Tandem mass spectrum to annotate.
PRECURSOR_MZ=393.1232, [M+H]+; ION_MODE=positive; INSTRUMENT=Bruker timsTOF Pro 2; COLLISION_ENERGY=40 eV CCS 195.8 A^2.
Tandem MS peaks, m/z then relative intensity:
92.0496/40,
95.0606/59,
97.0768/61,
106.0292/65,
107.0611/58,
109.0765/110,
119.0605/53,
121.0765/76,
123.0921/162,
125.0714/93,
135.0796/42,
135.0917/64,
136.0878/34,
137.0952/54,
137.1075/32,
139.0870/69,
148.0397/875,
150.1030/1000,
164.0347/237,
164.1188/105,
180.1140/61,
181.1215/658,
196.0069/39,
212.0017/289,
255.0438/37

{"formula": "C17H20N4O5S", "rdbe": "10", "smiles": "CCn1cc(C2CN(S(=O)(=O)c3ccc4c(c3)NC(=O)CO4)CCO2)cn1"}
